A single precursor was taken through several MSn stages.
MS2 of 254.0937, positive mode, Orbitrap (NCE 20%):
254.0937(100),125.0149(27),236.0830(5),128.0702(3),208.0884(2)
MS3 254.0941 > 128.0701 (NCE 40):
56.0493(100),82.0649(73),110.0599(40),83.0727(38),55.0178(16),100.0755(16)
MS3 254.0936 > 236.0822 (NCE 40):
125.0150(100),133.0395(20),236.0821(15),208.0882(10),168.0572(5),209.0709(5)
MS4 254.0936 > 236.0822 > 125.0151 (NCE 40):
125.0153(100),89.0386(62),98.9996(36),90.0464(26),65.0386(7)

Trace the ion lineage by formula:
C13H17ClNO2+ -(C7H7Cl)-> C6H10NO2+
C13H17ClNO2+ -(H2O)-> C13H15ClNO+ -(C6H9NO)-> C7H6Cl+
adduct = [M+H]+
formula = C13H16ClNO2
smiles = O=C(O)C1CCCN(Cc2ccccc2Cl)C1
